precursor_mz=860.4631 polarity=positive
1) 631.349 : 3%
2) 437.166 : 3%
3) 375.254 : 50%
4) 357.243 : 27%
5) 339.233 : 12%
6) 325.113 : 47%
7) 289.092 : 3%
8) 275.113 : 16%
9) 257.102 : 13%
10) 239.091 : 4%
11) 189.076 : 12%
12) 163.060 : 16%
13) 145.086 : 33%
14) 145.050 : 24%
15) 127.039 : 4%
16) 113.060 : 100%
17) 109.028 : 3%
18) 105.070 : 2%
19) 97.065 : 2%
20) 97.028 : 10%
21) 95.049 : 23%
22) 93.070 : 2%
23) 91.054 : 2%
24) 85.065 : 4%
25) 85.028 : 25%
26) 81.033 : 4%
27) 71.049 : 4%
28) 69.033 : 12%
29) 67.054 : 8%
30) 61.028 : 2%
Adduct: [M+NH4]+
Q: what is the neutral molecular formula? C42H66O17
Rings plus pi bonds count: 10
Superclass/class: Steroid lactones
Natural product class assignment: Terpenoids; Steroids
In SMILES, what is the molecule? COC1CC(OC2CCC3(C)C(CCC4C3CCC3(C)C(C5=CC(=O)OC5)CCC43O)C2)OC(C)C1OC1OC(COC2OC(CO)C(O)C(O)C2O)C(O)C(O)C1O
Identified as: Echujin
Reported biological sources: Nerium oleander
Instrument: Orbitrap ID-X
CE: stepped or merged NCE 15/20/60
